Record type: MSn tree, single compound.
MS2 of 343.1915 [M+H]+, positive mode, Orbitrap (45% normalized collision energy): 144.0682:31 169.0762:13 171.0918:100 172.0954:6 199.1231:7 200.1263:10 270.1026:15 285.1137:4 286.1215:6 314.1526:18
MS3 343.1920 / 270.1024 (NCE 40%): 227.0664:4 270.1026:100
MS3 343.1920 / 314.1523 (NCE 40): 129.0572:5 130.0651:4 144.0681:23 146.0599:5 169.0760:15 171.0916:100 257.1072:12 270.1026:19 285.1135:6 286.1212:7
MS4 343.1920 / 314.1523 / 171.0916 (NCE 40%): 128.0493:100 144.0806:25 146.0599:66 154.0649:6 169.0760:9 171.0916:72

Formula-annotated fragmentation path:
C22H23N4+, minus C4H11N gives C18H12N3+
C22H23N4+, minus C2H5 gives C20H18N4+, minus C9H7N2 gives C11H11N2+
FORMULA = C22H22N4
SMILES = CCn1c(=NN=c2ccc3ccccc3n2CC)ccc2ccccc21
